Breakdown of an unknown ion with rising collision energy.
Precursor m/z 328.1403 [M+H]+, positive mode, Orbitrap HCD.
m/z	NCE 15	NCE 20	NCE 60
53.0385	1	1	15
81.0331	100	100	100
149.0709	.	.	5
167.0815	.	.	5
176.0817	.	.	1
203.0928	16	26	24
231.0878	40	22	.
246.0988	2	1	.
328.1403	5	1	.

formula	C16H17N5O3
smiles	C1CCCc2c1nn1cnn(CC(=O)NCc3ccco3)c(=O)c21
